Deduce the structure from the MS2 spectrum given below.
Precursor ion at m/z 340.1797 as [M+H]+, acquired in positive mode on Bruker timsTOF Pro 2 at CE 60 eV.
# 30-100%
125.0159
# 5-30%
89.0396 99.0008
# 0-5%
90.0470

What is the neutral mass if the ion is [M+H]+? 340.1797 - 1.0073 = 339.1724 Da.
Note: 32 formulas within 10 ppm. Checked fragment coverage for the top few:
C15H25N5O2S -1.4 ppm, 100%
C12H23F2N5O4 +1.8 ppm, 100%
C17H26ClN3O2 +3.2 ppm, 100%
C16H26N3O3P +3.7 ppm, 100%
C22H26ClN -8.7 ppm, 100%
Explained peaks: C17H26ClN3O2 ties C22H26ClN. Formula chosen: C17H26ClN3O2 (+3.2 ppm, RDBE 6).
Product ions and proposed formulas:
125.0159 C7H6Cl+, loss of C10H21N3O2; chlorobenzyl
89.0396 C7H5+, loss of C10H22ClN3O2
For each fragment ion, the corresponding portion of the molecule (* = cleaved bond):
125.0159 *Cc1ccccc1Cl
89.0396 *Cc1ccccc1*
Correct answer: CC(CO)NC(=O)NCC1CCN(Cc2ccccc2Cl)CC1 with formula C17H26ClN3O2
